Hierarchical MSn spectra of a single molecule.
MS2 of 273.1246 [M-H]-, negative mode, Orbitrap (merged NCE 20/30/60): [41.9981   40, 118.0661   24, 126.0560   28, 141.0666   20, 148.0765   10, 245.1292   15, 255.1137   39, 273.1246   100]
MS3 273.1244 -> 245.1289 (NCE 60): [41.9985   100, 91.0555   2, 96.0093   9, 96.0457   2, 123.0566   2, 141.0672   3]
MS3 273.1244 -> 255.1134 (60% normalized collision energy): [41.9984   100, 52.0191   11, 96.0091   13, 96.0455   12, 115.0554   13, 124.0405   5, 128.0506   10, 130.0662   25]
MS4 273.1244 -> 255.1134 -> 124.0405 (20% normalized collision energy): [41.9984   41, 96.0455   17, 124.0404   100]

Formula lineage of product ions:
C15H17N2O3- -(CO)-> C14H17N2O2-
C15H17N2O3- -(H2O)-> C15H15N2O2- -(C9H9N)-> C6H6NO2-
1. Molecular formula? C15H18N2O3
2. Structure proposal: O=C1CC(C(=O)NC2c3ccccc3CC2O)CCN1
